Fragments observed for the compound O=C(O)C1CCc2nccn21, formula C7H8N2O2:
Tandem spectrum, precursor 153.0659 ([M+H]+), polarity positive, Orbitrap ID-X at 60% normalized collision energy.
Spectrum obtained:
- +++ [over 30%]: 81.0444 [C4H5N2+] 107.0601 [C6H7N2+]
- ++ [5 to 30%]: 54.0336 80.0492 [C5H6N+] 82.0522 [C4H6N2+] 108.0679 [C6H8N2+] 125.0708 [C6H9N2O+] 153.0658 [C7H9N2O2+]
- + [up to 5%]: 42.0337 53.0383 [C4H5+] 69.0444 [C3H5N2+] 106.0523 [C6H6N2+]
